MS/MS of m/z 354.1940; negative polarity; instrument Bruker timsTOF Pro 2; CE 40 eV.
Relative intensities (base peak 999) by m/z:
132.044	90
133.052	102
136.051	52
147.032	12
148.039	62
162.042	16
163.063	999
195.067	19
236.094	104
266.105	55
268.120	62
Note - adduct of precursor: [M-H]-
Give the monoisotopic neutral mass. 355.2008
Which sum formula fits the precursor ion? C19H24N5O2-
Exercise: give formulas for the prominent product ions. 236.094 C13H10N5-, 163.063 C7H7N4O-, 133.052 C6H5N4-
Note: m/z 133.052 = C6H5N4-
What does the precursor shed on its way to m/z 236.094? C6H14O2
Elemental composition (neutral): C19H25N5O2
Hydrogen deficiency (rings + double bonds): 10
What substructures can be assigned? alcohol, methoxy, aniline nitrogen, benzene ring, pyrimidine
Putative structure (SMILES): CCC(C)(O)CN(Cc1ccccc1)c1cc(COC)nc2ncnn12
